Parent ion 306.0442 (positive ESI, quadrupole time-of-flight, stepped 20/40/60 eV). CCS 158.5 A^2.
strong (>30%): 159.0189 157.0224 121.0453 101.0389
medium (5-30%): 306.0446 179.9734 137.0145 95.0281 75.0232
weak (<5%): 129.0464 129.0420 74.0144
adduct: [M+H-NH3]+
formula: C14H12ClFN4O2
fragments: 157.0224 C8H7ClF+; 121.0453 C8H6F+; 101.0389 C8H5+; 95.0281 C6H4F+; 75.0232 C6H3+
rdbe: 10
groups: amide; benzene ring; aryl fluoride; aryl chloride
smiles: NC(=O)c1nccnc1C(=O)NCCc1ccc(F)cc1Cl
